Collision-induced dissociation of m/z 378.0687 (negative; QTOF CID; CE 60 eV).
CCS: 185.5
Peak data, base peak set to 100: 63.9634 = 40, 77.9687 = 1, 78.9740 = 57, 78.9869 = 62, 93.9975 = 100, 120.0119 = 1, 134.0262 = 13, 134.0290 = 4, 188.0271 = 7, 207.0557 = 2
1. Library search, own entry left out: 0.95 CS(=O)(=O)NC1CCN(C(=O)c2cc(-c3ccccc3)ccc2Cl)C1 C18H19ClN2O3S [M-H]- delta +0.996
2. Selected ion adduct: [M-H]-
3. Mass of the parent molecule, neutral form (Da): 379.0757
4. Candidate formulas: C17H18ClN3O3S (+0.6 ppm), C12H21ClF2NO6P (-0.9 ppm), C14H16ClF6NO2 (-3.7 ppm), C18H13N5O3S (+5.5 ppm), C11H16F3NO10 (+8.8 ppm); 153 CHNOPSFCl formulas within 10 ppm
5. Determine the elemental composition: C17H18ClN3O3S
6. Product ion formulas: 93.9975 CH4NO2S-, 78.9869 CH3O2S-, 78.9740 HNO2S-
7. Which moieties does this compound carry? amide; sulfonamide; benzene ring; pyridine; pyrrolidine; aryl chloride
8. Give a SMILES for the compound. O=S(C)(=O)NC1CCN(C(=O)c2cncc(-c3ccc(Cl)cc3)c2)C1
